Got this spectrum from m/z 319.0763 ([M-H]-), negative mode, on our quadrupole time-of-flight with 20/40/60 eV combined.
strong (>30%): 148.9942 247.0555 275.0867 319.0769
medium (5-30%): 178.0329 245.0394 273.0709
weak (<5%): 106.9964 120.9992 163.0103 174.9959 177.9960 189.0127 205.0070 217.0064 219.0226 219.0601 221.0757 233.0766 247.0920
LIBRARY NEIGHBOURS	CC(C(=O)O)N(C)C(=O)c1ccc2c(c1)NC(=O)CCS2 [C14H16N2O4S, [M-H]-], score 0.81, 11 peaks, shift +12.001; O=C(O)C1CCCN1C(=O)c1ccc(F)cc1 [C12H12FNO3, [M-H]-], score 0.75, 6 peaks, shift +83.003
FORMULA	C15H16N2O4S
NEUTRAL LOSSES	CO2 (carbon dioxide) to 275.0867
SMILES	O=C1CCSc2ccc(C(=O)N3CCCC3C(=O)O)cc2N1
